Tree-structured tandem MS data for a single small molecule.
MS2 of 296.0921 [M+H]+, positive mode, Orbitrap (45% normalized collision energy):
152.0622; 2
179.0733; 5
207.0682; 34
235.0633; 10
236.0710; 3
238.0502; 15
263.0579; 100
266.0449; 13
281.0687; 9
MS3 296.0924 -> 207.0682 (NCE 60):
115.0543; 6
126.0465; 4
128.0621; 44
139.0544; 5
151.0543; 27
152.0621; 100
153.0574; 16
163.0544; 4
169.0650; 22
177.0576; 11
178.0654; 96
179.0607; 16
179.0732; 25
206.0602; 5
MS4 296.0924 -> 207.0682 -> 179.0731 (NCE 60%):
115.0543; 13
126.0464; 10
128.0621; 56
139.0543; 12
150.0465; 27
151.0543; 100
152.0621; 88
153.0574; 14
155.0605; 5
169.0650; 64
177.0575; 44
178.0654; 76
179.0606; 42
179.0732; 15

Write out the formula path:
C17H14NO4+ -(C3H5O3)-> C14H9NO+ -(CO)-> C13H9N+
{"formula": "C17H13NO4", "np_class": "Alkaloids > Tyrosine alkaloids", "smiles": "COc1c(OC)c(O)c2c3c(cc4ccccc42)NC(=O)c13", "name": "Piperolactam D"}
